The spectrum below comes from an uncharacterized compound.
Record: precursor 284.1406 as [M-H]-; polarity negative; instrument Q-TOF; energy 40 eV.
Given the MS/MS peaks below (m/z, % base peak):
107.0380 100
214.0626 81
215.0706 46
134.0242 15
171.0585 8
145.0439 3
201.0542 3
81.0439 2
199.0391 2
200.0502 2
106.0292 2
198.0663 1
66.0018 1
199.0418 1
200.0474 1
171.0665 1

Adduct [M-H]- -> M = 284.1406 + 1.0073 = 285.1479 Da
Taking C16H19N3O2 from the 23 candidates at 10 ppm (+0.5 ppm error, RDBE 9).
So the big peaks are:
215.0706 C11H9N3O2-, loss of C5H9
214.0626 C11H8N3O2-, loss of C5H10
171.0585 C10H7N2O-, loss of C6H11NO
134.0242 C7H4NO2-, loss of C9H14N2
107.0380 C6H5NO-, loss of C10H13N2O
Substructure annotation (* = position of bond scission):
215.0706 *Oc1ccc(NC(=O)c2cnn(C)c2)cc1
214.0626 *Oc1ccc(NC(=O)c2cnn(C)c2)cc1
134.0242 *Oc1ccc(NC(*)=O)cc1
107.0380 *Nc1ccc(O*)cc1
The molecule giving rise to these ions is Cn1cc(C(=O)Nc2ccc(OC3CCCC3)cc2)cn1 (C16H19N3O2).
Alternative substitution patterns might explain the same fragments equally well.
